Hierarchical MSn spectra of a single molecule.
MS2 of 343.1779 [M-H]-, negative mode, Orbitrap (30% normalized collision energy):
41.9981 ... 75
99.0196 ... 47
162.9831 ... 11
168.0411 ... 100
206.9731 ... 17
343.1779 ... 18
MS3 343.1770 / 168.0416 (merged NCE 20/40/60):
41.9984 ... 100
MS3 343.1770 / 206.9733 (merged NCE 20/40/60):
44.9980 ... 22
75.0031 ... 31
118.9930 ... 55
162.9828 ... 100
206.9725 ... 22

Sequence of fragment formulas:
C18H23N4O3-, minus C12H17N gives C6H6N3O3-
{"formula": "C18H24N4O3", "smiles": "O=C(NCCN1C(=O)CNC1=O)N1CCC(Cc2ccccc2)CC1"}
